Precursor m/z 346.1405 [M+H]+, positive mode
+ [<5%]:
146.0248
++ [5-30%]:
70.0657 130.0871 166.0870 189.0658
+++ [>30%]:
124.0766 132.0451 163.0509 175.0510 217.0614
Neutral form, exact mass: 345.1325
Neutral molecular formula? C17H19N3O5
Best-matching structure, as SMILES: O=C(O)CC1CCCN1C(=O)CCn1c(=O)[nH]c(=O)c2ccccc21
Instrument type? Bruker timsTOF Pro 2
Collision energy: 40 eV
Collision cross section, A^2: 178.0
